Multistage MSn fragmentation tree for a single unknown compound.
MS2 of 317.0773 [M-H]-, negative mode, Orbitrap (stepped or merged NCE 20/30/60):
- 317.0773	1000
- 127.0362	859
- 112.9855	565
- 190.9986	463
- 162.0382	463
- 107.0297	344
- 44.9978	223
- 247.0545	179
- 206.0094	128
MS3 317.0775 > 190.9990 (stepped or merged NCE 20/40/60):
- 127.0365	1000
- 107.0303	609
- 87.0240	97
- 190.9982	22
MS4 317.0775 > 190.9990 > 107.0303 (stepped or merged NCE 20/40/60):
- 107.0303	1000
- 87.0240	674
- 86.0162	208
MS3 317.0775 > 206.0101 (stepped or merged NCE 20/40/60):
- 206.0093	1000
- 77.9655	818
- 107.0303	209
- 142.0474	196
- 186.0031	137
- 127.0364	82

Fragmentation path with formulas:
C13H15F2N2O3S- -(C6H10N2O)-> C7H5F2O2S- -(FHO2S)-> C7H4F-
C13H15F2N2O3S- -(C6H9NO)-> C7H6F2NO2S-
formula	C13H16F2N2O3S
smiles	C1(=O)NCCCCC1NS(=O)(=O)c1cc(F)c(C)cc1F
